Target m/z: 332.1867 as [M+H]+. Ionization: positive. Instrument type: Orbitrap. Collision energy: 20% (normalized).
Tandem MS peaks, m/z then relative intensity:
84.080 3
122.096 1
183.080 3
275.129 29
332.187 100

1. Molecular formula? C20H21N5
2. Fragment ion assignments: 275.129 C17H15N4+
3. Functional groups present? tertiary amine; benzene ring; piperazine
4. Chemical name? 3-(4-methylpiperazino)-5,6-diphenyl-1,2,4-triazine
5. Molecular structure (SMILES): CN1CCN(c2nnc(-c3ccccc3)c(-c3ccccc3)n2)CC1
